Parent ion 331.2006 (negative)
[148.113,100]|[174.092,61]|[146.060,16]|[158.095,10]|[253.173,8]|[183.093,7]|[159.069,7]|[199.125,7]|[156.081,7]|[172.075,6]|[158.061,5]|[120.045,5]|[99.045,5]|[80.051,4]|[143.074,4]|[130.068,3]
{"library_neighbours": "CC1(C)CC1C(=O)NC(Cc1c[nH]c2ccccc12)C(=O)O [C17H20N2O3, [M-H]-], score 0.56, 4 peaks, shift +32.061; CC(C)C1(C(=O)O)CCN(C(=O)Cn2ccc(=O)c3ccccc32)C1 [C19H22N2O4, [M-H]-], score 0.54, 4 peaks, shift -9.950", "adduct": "[M-H]-", "neutral_mass": "332.2100", "formula": "C19H28N2O3", "fragments": "199.125 C13H15N2-, 183.093 C12H11N2-, 174.092 C11H12NO-, 159.069 C10H9NO-, 158.095 C11H12N-, 156.081 C11H10N-, 148.113 C10H14N-, 146.060 C9H8NO-", "rdbe": "7", "smiles": "Cc1cccc(C(C)C)c1NC(=O)CN1CCOC2COCCC21", "instrument": "Bruker timsTOF Pro 2", "collision_energy": "60 eV", "ccs": "182.4"}
